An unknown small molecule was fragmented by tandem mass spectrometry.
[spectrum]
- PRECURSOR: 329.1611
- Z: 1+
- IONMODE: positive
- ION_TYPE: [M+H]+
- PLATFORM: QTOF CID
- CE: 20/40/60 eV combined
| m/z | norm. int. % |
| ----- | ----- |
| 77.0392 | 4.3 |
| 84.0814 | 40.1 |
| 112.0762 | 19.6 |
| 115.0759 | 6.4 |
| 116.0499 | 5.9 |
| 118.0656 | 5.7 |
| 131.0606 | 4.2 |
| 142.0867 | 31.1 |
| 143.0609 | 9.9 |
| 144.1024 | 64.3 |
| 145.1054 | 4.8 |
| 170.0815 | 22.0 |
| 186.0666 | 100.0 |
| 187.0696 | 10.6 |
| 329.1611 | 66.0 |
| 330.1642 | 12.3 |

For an [M+H]+ ion, the uncharged species has mass 329.1611 - 1.0073 = 328.1538 Da.
Exam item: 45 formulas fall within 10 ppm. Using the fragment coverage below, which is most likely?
C9H22ClFN8O2 0.0 ppm, 83%
C17H20N4O3 +0.9 ppm, 92%
C9H24N6O5S +2.8 ppm, 78%
C13H24F3N2O2P +3.3 ppm, 80%
C12H26FN2O5P -7.7 ppm, 77%
C17H20N4O3 (+0.9 ppm, RDBE 10) gives the best fit to the product ions.
Going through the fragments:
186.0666 C10H8N3O+, loss of C7H13NO2
170.0815 C8H12NO3+, loss of C9H9N3
144.1024 C7H14NO2+, loss of C10H7N3O
142.0867 C7H12NO2+, loss of C10H9N3O
84.0814 C5H10N+, loss of C12H11N3O3; tetrahydropyridinium (piperidine type)
Parts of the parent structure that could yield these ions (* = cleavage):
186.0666 *C(=O)Nc1ccn(-c2ccccc2)n1
170.0815 *C(=O)N1CCCC(C(=O)OC)C1
144.1024 *N1CCCC(C(=O)OC)C1
142.0867 *N1CCCC(C(=O)OC)C1
So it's COC(=O)C1CCCN(C(=O)Nc2ccn(-c3ccccc3)n2)C1, which fits C17H20N4O3.
